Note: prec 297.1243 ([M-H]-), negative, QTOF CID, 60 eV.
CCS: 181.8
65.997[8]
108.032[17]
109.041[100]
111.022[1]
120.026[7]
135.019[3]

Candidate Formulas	C17H18N2O3 (-0.6 ppm), C9H20ClFN6O2 (-1.5 ppm), C10H24ClN4O2P (-3.2 ppm), C12H27ClN2S2 (+3.9 ppm), C17H21ClF2 (+5.3 ppm); 34 CHNOPSFCl formulas within 10 ppm
Formula	C17H18N2O3
Fragments	135.019 C6H3N2O2-; 109.041 C5H5N2O-; 108.032 C5H4N2O-
Smiles	O=C(Nc1ncccc1O)C1CCCOC1c1ccccc1
